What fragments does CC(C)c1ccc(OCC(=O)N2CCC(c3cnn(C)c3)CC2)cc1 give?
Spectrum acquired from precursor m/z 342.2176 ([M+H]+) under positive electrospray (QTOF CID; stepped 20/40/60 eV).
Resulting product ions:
strong (>30%): 342.2187 [C20H28N3O2+]
medium (5-30%): 109.0769 [C6H9N2+] 166.1348 [C9H16N3+] 300.1726 [C17H22N3O2+] 135.0926 [C8H11N2+] 164.1191 [C9H14N3+] 150.1037 [C8H12N3+]
weak (<5%): 121.0768 [C7H9N2+] 149.0978 [C10H13O+] 178.1346 [C10H16N3+] 84.0819 [C5H10N+] 123.0922 [C7H11N2+] 107.0500 [C7H7O+] 151.0872 91.0552 [C7H7+]
CCS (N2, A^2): 176.0
